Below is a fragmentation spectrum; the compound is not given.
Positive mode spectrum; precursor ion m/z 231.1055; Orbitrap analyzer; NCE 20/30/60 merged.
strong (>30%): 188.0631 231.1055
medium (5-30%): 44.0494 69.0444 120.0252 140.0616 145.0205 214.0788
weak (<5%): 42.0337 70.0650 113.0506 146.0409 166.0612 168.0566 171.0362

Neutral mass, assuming [M+H]+: 231.1055 - 1.0073 = 230.0982 Da.
Formula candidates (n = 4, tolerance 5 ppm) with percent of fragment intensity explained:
C9H12F2N4O +1.3 ppm, 99%
C11H16ClFN2 -1.7 ppm, 78%
C11H18O3S +2.4 ppm, 0%
C6H13F3N4O2 -3.6 ppm, 12%
The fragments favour C9H12F2N4O (+1.3 ppm; RDBE 5).
Explaining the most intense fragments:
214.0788 C9H10F2N3O+, loss of ammonia (H3N)
188.0631 C7H8F2N3O+, loss of C2H5N
171.0362 C7H5F2N2O+, loss of C2H8N2
145.0205 C5H3F2N2O+, loss of C4H10N2
140.0616 C6H7FN3+, loss of C3H6FNO
70.0650 C4H8N+, loss of C5H5F2N3O
69.0444 C3H5N2+, loss of C6H8F2N2O
44.0494 C2H6N+, loss of C7H7F2N3O
Proposed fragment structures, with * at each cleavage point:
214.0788 *CCN(CC*)c1nc(=O)cc(C(F)F)[nH]1
145.0205 *c1nc(=O)cc(C(F)F)[nH]1
70.0650 *CCNCC*
Formula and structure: C9H12F2N4O; O=c1cc(C(F)F)[nH]c(N2CCNCC2)n1
